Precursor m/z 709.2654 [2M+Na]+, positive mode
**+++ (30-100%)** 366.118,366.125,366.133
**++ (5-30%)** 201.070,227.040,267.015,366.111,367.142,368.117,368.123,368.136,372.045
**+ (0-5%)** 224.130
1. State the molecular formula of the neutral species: C15H22FN3O3S
2. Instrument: Bruker timsTOF Pro 2
3. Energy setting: 60 eV
4. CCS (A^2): 247.5
